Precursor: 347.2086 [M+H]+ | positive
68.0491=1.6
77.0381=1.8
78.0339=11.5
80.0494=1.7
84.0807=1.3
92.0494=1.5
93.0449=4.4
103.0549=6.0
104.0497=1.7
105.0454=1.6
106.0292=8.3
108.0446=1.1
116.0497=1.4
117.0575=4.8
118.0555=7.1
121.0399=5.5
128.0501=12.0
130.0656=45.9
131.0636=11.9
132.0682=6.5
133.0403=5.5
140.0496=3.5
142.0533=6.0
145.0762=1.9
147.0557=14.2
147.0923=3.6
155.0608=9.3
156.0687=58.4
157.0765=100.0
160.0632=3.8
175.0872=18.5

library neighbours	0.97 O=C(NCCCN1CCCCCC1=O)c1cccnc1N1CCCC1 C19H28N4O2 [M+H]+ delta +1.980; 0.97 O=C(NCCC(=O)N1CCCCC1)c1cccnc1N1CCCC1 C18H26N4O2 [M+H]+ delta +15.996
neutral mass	346.2005
formula	C18H26N4O3
precursor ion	C18H27N4O3+
smiles	CCOC(=O)N1CCC(NC(=O)c2cccnc2N2CCCC2)CC1
instrument	Bruker timsTOF Pro 2
collision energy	60 eV
ccs	190.5
